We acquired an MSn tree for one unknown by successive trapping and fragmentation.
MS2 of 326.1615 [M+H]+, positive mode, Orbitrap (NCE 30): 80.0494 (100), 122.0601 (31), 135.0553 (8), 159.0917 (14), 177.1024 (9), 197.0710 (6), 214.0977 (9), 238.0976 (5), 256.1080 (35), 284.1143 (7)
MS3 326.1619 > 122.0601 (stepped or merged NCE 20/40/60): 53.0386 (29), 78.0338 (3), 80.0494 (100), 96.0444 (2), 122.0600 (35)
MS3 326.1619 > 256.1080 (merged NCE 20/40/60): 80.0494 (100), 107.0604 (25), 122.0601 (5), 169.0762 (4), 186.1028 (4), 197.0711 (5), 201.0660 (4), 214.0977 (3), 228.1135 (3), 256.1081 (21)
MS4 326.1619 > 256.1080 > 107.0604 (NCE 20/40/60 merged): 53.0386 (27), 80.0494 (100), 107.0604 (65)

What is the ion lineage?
C17H20N5O2+ -(C10H12N4O)-> C7H8NO+
{"formula": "C17H19N5O2", "smiles": "CC(C)n1nnc2ccc(NC(=O)CCn3cccc3)cc2c1=O"}
